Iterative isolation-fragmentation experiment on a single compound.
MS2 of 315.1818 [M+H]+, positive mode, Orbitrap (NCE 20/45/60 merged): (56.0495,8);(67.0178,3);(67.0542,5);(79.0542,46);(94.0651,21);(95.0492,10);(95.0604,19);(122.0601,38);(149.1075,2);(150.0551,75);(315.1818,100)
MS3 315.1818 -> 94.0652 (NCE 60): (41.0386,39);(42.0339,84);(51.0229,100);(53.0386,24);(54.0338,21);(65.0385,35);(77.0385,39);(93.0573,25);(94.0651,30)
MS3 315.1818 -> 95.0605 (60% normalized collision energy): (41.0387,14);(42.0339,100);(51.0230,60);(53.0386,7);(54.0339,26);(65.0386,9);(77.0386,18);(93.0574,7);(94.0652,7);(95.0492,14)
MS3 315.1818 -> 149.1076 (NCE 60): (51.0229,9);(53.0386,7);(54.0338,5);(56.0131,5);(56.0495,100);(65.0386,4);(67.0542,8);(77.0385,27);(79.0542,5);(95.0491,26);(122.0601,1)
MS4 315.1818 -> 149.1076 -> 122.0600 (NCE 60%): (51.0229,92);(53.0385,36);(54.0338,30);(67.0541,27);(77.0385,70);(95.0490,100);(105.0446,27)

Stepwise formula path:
C17H23N4O2+ -(C11H15N3O2)-> C6H8N+
C17H23N4O2+ -(C12H16N2O2)-> C5H7N2+
C17H23N4O2+ -(C8H10N2O2)-> C9H13N2+
- Give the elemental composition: C17H22N4O2
- Structure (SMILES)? CCc1cc(C(=O)N2CCC(Cc3cnn(C)c3)C2)cc(=O)[nH]1
